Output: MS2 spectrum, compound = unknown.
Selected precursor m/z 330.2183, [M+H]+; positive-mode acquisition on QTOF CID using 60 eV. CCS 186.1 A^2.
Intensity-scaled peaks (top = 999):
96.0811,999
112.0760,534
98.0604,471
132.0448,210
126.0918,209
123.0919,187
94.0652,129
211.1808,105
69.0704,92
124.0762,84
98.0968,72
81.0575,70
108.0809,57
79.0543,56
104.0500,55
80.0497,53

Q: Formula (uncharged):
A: C19H27N3O2
Q: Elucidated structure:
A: CC(C)C(C)NC(=O)C1CCN(Cc2nc3ccccc3o2)CC1
